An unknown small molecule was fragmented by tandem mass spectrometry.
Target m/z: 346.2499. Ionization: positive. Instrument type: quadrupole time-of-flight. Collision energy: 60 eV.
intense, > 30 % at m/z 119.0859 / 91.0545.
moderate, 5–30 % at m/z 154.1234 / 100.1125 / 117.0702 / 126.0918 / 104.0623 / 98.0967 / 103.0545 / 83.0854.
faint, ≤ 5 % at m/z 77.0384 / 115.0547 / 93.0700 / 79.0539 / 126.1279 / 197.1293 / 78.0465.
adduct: [M+H]+
diagnostic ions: 91.0545 = benzyl/tropylium; 77.0384 = phenyl
formula: C20H31N3O2
groups: amide; urea; benzene ring
smiles: CCc1ccc(CN(C)C(=O)NCCC(=O)N2CCCCCC2)cc1
